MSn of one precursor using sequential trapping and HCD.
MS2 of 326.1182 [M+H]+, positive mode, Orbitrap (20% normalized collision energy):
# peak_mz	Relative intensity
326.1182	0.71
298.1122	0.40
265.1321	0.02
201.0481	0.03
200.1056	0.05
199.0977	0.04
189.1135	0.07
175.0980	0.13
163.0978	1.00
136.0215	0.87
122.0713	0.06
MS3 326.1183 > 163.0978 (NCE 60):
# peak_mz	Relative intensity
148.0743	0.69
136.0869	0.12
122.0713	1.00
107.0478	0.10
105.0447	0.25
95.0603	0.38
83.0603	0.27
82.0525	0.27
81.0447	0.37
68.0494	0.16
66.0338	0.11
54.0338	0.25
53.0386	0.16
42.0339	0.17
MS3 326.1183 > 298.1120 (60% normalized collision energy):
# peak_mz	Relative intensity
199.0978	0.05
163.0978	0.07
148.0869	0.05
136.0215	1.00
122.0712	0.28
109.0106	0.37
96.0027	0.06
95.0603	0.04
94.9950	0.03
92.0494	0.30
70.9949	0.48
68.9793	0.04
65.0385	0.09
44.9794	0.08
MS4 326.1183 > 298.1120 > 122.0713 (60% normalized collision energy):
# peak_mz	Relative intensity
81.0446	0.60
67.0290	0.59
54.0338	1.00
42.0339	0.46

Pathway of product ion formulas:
C15H16N7S+ -(C7H5N3S)-> C8H11N4+
C15H16N7S+ -(N2)-> C15H16N5S+
1. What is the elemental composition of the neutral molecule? C15H15N7S
2. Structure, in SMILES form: Cc1cc(NCc2cn(-c3cccs3)nn2)n2nc(C)cc2n1
